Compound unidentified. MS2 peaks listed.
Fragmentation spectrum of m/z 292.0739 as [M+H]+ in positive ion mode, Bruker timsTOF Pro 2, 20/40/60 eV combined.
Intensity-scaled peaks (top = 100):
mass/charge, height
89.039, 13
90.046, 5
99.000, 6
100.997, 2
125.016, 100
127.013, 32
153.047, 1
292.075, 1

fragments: 125.016 C7H6Cl+, 90.046 C7H6+, 89.039 C7H5+
diagnostic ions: 125.016 = chlorobenzyl
formula: C15H14ClNO3
rdbe: 9
smiles: CCOc1ncccc1C(=O)OCc1ccc(Cl)cc1
